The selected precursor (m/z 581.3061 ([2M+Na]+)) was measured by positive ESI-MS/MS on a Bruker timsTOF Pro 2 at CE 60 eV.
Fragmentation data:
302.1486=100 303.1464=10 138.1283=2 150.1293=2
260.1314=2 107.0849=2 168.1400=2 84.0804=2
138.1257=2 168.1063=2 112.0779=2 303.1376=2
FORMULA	C14H21N3O3
FRAGMENTS	302.1486 C14H21N3NaO3+
SMILES	Cc1nc(C(=O)N2CCCC(C3CCOCC3)C2)no1
